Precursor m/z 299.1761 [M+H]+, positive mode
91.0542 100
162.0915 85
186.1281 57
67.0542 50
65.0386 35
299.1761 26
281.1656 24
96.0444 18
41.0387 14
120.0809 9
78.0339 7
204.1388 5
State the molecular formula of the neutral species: C18H22N2O2. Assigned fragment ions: 186.1281 C13H16N+; 162.0915 C10H12NO+; 91.0542 C7H7+; 67.0542 C5H7+; 65.0386 C5H5+. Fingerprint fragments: 91.0542 = benzyl/tropylium. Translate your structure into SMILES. O=c1ccccn1CC1(O)CCN(Cc2ccccc2)CC1. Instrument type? Orbitrap ID-X, MSn scans merged into one pseudo-MS2. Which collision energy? stepped or merged NCE 20/30/40/60.
